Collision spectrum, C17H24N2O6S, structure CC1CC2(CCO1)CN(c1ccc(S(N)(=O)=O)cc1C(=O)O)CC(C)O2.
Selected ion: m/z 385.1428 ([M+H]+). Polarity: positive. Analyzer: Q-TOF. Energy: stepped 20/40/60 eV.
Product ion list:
above 30% of base peak | 385.1428; 111.0806
5-30% | 257.0594; 239.0484; 159.0682; 131.0729; 130.0653; 93.0706
Ion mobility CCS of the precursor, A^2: 192.9
